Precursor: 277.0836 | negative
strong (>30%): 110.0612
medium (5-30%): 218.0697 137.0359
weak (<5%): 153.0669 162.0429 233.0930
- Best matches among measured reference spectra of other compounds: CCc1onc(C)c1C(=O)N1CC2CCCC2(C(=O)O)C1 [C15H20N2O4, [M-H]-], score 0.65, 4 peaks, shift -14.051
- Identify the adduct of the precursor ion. [M-H]-
- What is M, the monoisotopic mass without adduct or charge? 278.0903
- Formulas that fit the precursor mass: C9H10F4N6 (+2.0 ppm), C13H14N2O5 (+2.2 ppm), C8H15ClF4N4 (-4.5 ppm), C9H18F3O4P (+5.0 ppm); 31 CHNOPSFCl formulas within 10 ppm
- Molecular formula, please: C13H14N2O5
- Rings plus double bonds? 8
- Structure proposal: CC(C)c1cc(C(=O)NCc2ccc(C(=O)O)o2)no1
- What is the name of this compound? 5-({[5-(propan-2-yl)-1,2-oxazol-3-yl]formamido}methyl)furan-2-carboxylic acid
- Instrument: Bruker timsTOF Pro 2
- Which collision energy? 20 eV
- Collision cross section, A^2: 166.6
